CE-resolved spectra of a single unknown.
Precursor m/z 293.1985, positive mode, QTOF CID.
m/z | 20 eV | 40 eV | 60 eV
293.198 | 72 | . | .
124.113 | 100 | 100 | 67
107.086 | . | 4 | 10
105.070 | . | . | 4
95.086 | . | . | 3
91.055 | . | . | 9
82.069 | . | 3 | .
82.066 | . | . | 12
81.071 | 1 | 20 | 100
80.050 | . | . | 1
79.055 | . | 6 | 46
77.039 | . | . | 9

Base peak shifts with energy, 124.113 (C8H14N+) first, then 81.071 (C6H9+) at the top of the ramp.
- So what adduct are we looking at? [M+H]+
- Fragment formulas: 124.113 C8H14N+; 107.086 C8H11+; 82.066 C5H8N+; 81.071 C6H9+; 79.055 C6H7+
- Which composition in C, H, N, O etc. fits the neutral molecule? C15H24N4O2
- Elucidated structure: CCc1noc(CN(C)C(=O)C2CC3CCCCC3N2)n1
